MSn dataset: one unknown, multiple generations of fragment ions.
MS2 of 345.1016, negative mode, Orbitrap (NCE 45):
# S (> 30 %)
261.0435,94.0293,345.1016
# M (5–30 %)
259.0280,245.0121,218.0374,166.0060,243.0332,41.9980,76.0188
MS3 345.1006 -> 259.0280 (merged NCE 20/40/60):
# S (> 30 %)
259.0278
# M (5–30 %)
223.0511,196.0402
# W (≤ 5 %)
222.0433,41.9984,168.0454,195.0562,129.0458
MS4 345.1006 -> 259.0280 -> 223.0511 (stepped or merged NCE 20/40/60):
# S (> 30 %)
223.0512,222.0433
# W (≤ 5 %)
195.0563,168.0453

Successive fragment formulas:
C18H18ClN2O3- -(C5H10O)-> C13H8ClN2O2- -(ClH)-> C13H7N2O2-
Name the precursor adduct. [M-H]-
Give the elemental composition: C18H19ClN2O3
Structure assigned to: N-(5-chloro-2-methylphenyl)-6-(oxan-4-yloxy)pyridine-3-carboxamide
Elucidated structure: Cc1ccc(Cl)cc1NC(=O)c1ccc(OC2CCOCC2)nc1
